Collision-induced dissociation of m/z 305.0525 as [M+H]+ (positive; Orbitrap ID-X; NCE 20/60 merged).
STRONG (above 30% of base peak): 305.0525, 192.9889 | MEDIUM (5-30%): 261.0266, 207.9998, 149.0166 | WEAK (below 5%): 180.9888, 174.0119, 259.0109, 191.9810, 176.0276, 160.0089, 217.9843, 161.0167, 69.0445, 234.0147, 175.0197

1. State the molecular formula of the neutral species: C13H12N4OS2
2. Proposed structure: c1cc2nsnc2cc1-c1csc(N2CCOCC2)n1
